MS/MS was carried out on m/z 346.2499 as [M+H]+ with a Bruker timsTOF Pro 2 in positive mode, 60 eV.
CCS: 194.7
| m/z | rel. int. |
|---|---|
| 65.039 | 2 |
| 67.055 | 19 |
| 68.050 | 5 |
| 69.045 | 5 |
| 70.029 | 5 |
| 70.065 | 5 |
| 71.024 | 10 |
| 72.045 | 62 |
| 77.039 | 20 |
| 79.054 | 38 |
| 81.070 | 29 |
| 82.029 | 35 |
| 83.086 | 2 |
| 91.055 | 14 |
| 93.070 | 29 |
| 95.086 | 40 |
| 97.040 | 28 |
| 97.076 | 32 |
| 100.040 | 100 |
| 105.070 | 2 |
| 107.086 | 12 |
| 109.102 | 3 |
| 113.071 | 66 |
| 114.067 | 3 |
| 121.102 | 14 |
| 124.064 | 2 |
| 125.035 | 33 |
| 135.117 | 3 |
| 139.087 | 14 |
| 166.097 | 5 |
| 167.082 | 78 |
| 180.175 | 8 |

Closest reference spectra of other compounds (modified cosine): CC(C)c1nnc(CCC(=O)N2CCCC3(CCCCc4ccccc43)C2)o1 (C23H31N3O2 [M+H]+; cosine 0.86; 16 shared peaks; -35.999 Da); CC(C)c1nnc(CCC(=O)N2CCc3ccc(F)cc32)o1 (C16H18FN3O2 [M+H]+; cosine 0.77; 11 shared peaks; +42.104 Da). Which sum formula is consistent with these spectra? C20H31N3O2. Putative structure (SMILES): CC(C)c1nnc(CCC(=O)N2CCCC2CC2CC3CCC2C3)o1.
